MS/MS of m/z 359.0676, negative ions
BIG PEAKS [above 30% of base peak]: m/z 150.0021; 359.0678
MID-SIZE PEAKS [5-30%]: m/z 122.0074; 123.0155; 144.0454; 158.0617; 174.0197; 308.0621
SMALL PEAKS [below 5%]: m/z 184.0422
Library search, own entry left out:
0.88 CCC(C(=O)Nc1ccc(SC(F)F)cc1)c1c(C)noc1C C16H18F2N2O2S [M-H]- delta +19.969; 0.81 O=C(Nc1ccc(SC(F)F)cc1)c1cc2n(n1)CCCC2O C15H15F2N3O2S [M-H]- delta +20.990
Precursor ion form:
[M-H]-
Based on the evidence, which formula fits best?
C18H14F2N2O2S
Label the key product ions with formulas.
308.0621 C17H12N2O2S-, 174.0197 C7H6F2NS-, 150.0021 C7H4NOS-, 144.0454 C9H6NO-, 122.0074 C6H4NS-
Structure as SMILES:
c1ccc2c(c1)C(=C)N(CC(=O)Nc1ccc(SC(F)F)cc1)C2=O
Instrument:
Bruker timsTOF Pro 2
Which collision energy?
20/40/60 eV combined
Collision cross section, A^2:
186.5
